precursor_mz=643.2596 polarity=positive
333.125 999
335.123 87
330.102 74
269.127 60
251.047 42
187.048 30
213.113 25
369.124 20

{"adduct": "[2M+Na]+", "formula": "C15H22N2O3S", "smiles": "S(C)(=O)CCNC(=O)c1ccnc(OC2CCCCC2)c1", "instrument": "Bruker timsTOF Pro 2", "collision_energy": "20/40/60 eV combined", "ccs": "254.6"}
